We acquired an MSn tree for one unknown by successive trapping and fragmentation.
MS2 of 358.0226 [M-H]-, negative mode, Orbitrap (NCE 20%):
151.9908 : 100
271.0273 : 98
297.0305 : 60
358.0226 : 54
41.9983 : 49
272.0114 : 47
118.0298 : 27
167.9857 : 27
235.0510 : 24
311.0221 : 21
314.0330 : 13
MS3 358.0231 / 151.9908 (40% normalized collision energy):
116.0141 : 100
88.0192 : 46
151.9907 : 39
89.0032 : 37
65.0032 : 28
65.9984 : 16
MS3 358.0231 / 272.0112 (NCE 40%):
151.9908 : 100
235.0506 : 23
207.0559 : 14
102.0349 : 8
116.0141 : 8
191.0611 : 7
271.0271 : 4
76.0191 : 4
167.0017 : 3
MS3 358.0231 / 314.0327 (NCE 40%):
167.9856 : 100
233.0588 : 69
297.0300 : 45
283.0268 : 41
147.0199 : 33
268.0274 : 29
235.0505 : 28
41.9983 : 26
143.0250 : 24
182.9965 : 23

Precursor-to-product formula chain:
C16H9ClN3O5-, minus C2H2N2O2 gives C14H7ClNO3-
C16H9ClN3O5-, minus CO2 gives C15H9ClN3O3-
Question: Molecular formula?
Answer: C16H10ClN3O5
Question: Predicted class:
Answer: Organic acids and derivatives > Carboxylic acids and derivatives > Amino acids, peptides, and analogues
Question: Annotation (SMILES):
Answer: c1([N+](=O)[O-])ccccc1C1=C(Nc2ccc(O)c(Cl)c2)C(=O)NC1=O
